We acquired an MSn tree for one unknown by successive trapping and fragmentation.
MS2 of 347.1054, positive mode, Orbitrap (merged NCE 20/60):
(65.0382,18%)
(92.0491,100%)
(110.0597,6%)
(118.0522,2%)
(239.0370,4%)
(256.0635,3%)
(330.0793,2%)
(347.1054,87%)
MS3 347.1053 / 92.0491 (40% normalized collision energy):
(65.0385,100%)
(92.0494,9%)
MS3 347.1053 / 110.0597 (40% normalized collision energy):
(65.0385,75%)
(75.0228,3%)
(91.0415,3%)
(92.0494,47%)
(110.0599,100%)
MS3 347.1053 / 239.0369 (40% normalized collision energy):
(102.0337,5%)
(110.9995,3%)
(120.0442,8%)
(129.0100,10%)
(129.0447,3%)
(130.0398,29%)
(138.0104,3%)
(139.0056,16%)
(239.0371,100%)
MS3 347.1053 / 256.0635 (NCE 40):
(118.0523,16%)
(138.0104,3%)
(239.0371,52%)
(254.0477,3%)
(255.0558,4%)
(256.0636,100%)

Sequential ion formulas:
C20H16ClN4+, minus C14H10ClN3 gives C6H6N+
C20H16ClN4+, minus C6H8N2 gives C14H8ClN2+
C20H16ClN4+, minus C6H5N gives C14H11ClN3+
Q: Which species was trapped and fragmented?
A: [M+H]+
Q: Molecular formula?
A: C20H15ClN4
Q: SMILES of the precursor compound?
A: Clc1ccc(-c2nc(NCc3cccnc3)c3ccccc3n2)cc1
